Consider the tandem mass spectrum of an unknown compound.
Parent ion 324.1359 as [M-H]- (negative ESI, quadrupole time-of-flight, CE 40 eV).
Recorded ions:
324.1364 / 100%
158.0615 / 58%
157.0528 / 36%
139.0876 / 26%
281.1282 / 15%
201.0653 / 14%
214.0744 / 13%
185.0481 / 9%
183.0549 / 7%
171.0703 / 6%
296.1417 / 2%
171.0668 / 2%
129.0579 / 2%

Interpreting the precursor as [M-H]- gives M = 324.1359 + 1.0073, i.e. 325.1432 Da.
Formula: C18H19N3O3, +1.6 ppm, RDBE 11 (one of 38 candidates at 10 ppm).
Fragment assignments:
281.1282 C17H17N2O2-, loss of isocyanic acid (CHNO)
201.0653 C11H9N2O2-, loss of C7H9NO
158.0615 C10H8NO-, loss of C8H10N2O2
157.0528 C10H7NO-, loss of C8H11N2O2
139.0876 C7H11N2O-, loss of C11H7NO2
On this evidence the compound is (4aR,7aS)-1-(4-hydroxy-8-methylquinoline-3-carbonyl)-octahydro-1H-pyrrolo[3,4-b]pyridin-5-one (C18H19N3O3), SMILES c12ncc(C(=O)N3CCCC4C(=O)NCC43)c(O)c1cccc2C.
